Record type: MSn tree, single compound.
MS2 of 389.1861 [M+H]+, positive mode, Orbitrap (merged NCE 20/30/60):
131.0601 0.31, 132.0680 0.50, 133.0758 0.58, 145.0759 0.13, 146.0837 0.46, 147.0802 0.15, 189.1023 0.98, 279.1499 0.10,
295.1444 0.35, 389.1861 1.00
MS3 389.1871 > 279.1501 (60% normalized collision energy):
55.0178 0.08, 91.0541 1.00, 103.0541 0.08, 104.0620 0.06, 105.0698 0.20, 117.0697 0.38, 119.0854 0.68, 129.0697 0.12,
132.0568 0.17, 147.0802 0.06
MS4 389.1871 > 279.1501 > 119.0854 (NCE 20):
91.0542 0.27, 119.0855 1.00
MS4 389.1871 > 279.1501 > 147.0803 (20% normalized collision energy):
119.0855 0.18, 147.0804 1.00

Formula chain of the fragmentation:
C24H25N2O3+ -(C6H6O2)-> C18H19N2O+ -(C9H8N2O)-> C9H11+
C24H25N2O3+ -(C6H6O2)-> C18H19N2O+ -(C8H8N2)-> C10H11O+
Question: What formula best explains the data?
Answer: C24H24N2O3
Question: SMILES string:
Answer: Cc1ccc(OCC(O)Cn2c(COc3ccccc3)nc3ccccc32)cc1
